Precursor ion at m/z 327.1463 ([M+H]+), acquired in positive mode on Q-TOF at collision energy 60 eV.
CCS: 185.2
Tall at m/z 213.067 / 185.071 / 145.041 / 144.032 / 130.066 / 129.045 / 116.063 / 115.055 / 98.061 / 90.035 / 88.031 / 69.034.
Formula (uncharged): C17H18N4O3. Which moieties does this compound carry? amide; lactam; benzene ring. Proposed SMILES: CN1CCC(NC(=O)c2cccc(-c3noc(C4CC4)n3)c2)C1=O.
